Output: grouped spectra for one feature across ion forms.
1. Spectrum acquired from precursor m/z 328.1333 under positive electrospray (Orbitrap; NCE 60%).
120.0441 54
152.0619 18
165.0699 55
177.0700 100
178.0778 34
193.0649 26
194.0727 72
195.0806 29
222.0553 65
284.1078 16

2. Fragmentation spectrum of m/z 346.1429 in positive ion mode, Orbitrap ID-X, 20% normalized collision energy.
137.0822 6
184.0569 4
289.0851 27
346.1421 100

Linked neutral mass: 345.1366 from 328.1333 as [M+H-H2O]+, 345.1356 from 346.1429 as [M+H]+
FORMULA	C22H19NO3
FRAGMENTS	from the [M+H-H2O]+ precursor, 222.0553 C14H8NO2+, 193.0649 C14H9O+, 165.0699 C13H9+, 152.0619 C12H8+, 120.0441 C7H6NO+
SMILES	CCOc1ccccc1NC(=O)c1ccccc1C(=O)c1ccccc1
NAME	2-benzoyl-N-(2-ethoxyphenyl)benzamide
